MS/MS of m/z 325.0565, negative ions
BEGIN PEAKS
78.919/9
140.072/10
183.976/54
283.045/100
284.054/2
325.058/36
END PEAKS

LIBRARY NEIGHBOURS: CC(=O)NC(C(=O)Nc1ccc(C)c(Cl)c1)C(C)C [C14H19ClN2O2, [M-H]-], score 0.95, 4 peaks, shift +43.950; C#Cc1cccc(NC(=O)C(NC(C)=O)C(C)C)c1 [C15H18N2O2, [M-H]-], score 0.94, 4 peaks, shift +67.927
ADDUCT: [M-H]-
NEUTRAL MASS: 326.0630
FORMULA: C14H19BrN2O2
FRAGMENTS: 283.045 C12H16BrN2O-, 183.976 C7H7BrN-, 140.072 C7H10NO2-
NEUTRAL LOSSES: C2H2O (ketene) to 283.045
SMILES: CC(=O)NC(C(=O)Nc1ccc(Br)c(C)c1)C(C)C
INSTRUMENT: Bruker timsTOF Pro 2
COLLISION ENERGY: 20 eV
CCS: 173.0
